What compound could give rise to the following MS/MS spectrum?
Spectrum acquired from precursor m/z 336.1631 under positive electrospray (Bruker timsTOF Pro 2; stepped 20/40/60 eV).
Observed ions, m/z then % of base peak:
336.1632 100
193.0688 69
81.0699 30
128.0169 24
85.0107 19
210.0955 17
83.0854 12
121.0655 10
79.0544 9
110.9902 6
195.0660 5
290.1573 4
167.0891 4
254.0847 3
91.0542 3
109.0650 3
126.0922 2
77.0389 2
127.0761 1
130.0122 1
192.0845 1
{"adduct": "[M+H]+", "formula": "C18H25NO3S", "smiles": "O=C(NC1CCC(C(=O)O)CC1)c1csc(C2CCCCC2)c1"}
